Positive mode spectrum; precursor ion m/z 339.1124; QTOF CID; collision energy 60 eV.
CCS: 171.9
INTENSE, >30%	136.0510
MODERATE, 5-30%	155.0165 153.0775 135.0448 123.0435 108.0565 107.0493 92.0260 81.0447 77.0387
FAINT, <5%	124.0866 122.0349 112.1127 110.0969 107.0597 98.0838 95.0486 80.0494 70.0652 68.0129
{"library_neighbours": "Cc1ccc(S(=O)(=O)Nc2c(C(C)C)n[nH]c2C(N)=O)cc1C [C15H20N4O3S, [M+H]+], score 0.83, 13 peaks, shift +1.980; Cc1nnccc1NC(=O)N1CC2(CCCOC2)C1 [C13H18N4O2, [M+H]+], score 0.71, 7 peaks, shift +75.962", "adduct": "[M+H]+", "formula": "C14H18N4O4S", "diagnostic_ions": "77.0387 = phenyl", "rdbe": "8", "groups": "amide, methoxy, sulfonamide, benzene ring, pyrazole", "smiles": "COc1ccc(S(=O)(=O)Nc2c(C(C)C)n[nH]c2C(N)=O)cc1", "name": "4-(4-methoxybenzenesulfonamido)-3-(propan-2-yl)-1H-pyrazole-5-carboxamide"}
